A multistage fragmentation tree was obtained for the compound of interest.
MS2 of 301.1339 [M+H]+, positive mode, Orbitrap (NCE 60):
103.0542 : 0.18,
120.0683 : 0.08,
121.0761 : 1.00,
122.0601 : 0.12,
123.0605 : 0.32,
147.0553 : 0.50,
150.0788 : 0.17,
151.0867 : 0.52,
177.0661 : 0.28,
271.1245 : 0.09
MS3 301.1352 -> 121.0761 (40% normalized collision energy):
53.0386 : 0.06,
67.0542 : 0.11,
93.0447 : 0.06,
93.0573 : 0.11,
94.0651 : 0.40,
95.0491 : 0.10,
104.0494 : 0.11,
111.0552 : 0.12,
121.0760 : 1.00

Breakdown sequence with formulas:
C17H18FN2O2+ -(C10H9FO2)-> C7H9N2+
Question: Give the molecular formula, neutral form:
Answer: C17H17FN2O2
Question: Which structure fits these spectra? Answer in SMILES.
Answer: CC(C(=O)Nc1cnc2c(c1)COCC2)c1cccc(F)c1
